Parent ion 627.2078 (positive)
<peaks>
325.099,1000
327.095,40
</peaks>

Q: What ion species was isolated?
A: [2M+Na]+
Q: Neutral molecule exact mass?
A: 302.1089
Q: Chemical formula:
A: C16H18N2O2S
Q: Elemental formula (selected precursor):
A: C32H36N4NaO4S2+
Q: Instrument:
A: Bruker timsTOF Pro 2
Q: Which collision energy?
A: 40 eV
Q: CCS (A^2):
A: 237.3
